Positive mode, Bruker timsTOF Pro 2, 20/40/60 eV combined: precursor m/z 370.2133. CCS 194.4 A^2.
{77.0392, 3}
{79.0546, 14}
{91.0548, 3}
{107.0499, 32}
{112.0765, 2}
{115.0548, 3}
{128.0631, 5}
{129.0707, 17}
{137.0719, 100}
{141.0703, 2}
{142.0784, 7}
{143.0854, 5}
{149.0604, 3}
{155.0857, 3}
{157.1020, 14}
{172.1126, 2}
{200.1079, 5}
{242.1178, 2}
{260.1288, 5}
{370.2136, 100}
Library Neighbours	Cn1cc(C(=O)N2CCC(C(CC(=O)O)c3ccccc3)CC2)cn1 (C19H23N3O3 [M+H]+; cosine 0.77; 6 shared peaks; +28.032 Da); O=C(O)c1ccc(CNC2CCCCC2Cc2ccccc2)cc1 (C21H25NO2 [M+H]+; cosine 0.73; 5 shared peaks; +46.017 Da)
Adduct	[M+H]+
Candidate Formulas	C21H27N3O3 (+2.1 ppm), C16H33FNO5P (-5.5 ppm), C16H36ClN3S2 (+5.7 ppm), C14H32N3O6P (+8.5 ppm), C18H29ClFN5 (-9.6 ppm); 46 CHNOPSFCl formulas within 10 ppm
Formula	C21H27N3O3
Fragments	137.0719 C7H9N2O+; 129.0707 C10H9+; 107.0499 C7H7O+
Groups	carboxylic acid; amide; benzene ring; piperidine; pyrazole
Smiles	C(=O)(O)CC(c1ccccc1)C1CCN(C(=O)c2c(C)nn(C)c2C)CC1
